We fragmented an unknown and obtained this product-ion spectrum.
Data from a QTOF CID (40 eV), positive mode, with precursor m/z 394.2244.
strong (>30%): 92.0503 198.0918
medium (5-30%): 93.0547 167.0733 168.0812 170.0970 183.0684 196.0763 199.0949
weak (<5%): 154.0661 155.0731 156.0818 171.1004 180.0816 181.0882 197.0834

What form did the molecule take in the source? [M+H]+
What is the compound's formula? C22H27N5O2
Compound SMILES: CN(C)c1noc(C2CCCN(Cc3ccccc3OCc3cccnc3)C2)n1
